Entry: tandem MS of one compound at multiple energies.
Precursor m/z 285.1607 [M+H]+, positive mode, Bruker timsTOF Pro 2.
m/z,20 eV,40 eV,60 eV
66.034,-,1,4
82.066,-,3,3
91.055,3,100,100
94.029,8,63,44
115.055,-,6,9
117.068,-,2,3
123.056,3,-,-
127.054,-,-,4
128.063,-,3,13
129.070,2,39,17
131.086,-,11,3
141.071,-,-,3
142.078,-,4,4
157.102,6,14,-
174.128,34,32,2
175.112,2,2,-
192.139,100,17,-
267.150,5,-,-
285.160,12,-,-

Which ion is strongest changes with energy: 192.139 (C12H18NO+) at the low end, 91.055 (C7H7+) at the high end.
Q: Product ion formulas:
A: 192.139 C12H18NO+; 174.128 C12H16N+; 157.102 C12H13+; 131.086 C10H11+; 129.070 C10H9+; 128.063 C10H8+; 94.029 C5H4NO+; 91.055 C7H7+
Q: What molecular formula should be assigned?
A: C17H20N2O2
Q: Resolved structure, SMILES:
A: O=C(c1ccc[nH]1)N1CCCC1(CO)Cc1ccccc1
